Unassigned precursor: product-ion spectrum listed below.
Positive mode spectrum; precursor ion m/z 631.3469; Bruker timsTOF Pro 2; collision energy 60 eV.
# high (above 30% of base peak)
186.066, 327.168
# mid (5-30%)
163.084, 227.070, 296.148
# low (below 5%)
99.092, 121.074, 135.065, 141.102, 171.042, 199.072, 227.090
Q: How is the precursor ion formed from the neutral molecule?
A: [2M+Na]+
Q: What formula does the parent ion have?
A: C34H48N4NaO6+
Q: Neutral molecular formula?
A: C17H24N2O3
Q: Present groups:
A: amide, methoxy, secondary amine, benzene ring, piperazine
Q: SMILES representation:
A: CC=Cc1ccc(OCC(=O)N2CCNCC2C)c(OC)c1
